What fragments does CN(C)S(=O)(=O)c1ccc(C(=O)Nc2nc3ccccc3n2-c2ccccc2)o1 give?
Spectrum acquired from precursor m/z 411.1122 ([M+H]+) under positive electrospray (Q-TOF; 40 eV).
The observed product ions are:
82.0659: 19, 110.0606: 30, 138.0558: 24, 202.0178: 27, 209.0955: 21, 211.0877: 35, 236.0826: 69, 246.1035: 52, 249.0906: 67, 256.0879: 23, 257.0954: 18, 274.0985: 32, 275.1057: 20, 302.0938: 19, 304.1096: 16, 411.1135: 100
